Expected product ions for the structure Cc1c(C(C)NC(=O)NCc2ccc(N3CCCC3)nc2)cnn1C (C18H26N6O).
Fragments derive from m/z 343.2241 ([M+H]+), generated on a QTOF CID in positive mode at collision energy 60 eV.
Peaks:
5-30%: 119.061 [C7H7N2+], 123.093 [C7H11N2+], 133.040 [C7H5N2O+], 133.077 [C8H9N2+], 161.108 [C10H13N2+] | above 30% of base peak: 162.067 [C8H8N3O+], 202.098 [C11H12N3O+], 204.114 [C11H14N3O+]
CCS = 179.2
